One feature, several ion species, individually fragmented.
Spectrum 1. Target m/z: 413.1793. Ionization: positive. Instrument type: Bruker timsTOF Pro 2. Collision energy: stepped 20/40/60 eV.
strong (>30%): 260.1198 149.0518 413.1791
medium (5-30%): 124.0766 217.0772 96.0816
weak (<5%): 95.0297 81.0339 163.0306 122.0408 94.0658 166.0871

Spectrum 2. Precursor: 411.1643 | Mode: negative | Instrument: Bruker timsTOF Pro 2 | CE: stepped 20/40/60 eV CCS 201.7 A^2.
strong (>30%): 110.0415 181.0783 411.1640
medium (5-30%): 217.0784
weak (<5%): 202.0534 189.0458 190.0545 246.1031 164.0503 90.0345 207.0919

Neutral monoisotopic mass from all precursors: 412.1720 from 413.1793 as [M+H]+; 412.1716 from 411.1643 as [M-H]-.
1. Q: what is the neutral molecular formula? C22H22F2N4O2
2. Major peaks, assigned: from the [M+H]+ precursor, 260.1198 C14H15FN3O+, 217.0772 C12H10FN2O+, 96.0816 C6H10N+, 95.0297 C6H4F+, 81.0339 C5H5O+
3. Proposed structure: O=C(CCN1CCCC(c2nc(-c3ccc(F)cc3)no2)C1)Nc1cccc(F)c1
